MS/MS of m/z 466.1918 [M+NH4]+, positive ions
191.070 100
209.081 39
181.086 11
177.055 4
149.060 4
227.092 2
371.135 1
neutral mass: 448.1581
formula: C19H28O12
fragments: 209.081 C11H13O4+; 191.070 C11H11O3+; 181.086 C10H13O3+; 177.055 C10H9O3+; 149.060 C9H9O2+
np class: Terpenoids > Monoterpenoids > Iridoids monoterpenoids
groups: ester; alcohol; methoxy; glycoside
smiles: COC(=O)C1=COC(OC2OC(CO)C(O)C(O)C2O)C2C1C(O)CC2(C)OC(C)=O
name: 8-O-Acetyl shanzhiside methyl ester
instrument: Orbitrap ID-X
collision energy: NCE 15
